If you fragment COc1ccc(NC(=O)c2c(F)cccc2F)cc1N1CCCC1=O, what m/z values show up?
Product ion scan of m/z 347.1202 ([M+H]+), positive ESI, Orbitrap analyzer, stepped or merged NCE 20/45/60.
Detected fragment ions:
347.120 → 100 C18H17F2N2O3+
141.014 → 49 C7H3F2O+
329.110 → 19 C18H15F2N2O2+
191.081 → 14 C10H11N2O2+
175.063 → 10 C10H9NO2+
277.079 → 8 C14H11F2N2O2+
190.086 → 8 C11H12NO2+
69.033 → 7 C4H5O+
332.097 → 4 C17H14F2N2O3+
206.105 → 3 C11H14N2O2+
173.071 → 3 C10H9N2O+
314.086 → 2 C17H12F2N2O2+
188.094 → 2 C11H12N2O+
